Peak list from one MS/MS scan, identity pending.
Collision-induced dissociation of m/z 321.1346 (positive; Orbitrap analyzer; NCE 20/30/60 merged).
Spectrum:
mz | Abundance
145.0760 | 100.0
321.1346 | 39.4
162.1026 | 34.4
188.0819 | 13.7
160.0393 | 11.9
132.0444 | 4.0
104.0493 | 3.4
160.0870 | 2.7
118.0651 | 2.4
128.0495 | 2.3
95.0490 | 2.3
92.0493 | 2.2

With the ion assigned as [M+H]+, the free molecule has mass 321.1346 - 1.0073 = 320.1273.
Candidates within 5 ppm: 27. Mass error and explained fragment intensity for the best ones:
C18H16N4O2 0.0 ppm, 100%
C9H18FN8O2P -0.4 ppm, 92%
C13H17ClN8 +2.7 ppm, 90%
C15H17FN4O3 -3.6 ppm, 100%
C11H13FN10O +4.8 ppm, 93%
Coverage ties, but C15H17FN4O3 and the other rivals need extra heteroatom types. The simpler C18H16N4O2 is right (0.0 ppm; RDBE 13).
Fragment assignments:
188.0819 C10H10N3O+, loss of C8H7NO
162.1026 C9H12N3+, loss of C9H5NO2
160.0393 C9H6NO2+, loss of C9H11N3
145.0760 C9H9N2+, loss of C9H8N2O2
132.0444 C8H6NO+, loss of C10H11N3O
104.0493 C7H6N+, loss of C11H11N3O2
Substructures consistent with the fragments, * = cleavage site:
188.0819 *C(=O)NCc1nc2ccccc2n1C
162.1026 *NCc1nc2ccccc2n1C
160.0393 *C(=O)Cc1noc2ccccc12
145.0760 *Cc1nc2ccccc2n1C
The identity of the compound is Cn1c(CNC(=O)Cc2noc3ccccc23)nc2ccccc21, formula C18H16N4O2.
